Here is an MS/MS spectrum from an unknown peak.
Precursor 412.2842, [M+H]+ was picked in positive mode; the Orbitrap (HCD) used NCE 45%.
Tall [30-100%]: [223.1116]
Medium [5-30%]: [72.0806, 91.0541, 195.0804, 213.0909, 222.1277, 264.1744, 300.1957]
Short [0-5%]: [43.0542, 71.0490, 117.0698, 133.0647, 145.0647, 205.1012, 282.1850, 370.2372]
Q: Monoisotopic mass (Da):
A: 411.2773
Q: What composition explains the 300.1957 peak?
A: C19H26NO2+
Q: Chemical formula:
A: C26H37NO3
Q: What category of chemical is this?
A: Diphenylmethanes
Q: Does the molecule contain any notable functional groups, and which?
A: ester, alcohol, tertiary amine, benzene ring
Q: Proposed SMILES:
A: C(CCN(C(C)C)C(C)C)(c1ccccc1)c1cc(CO)ccc1OC(=O)C(C)C
Q: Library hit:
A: Fesoterodine
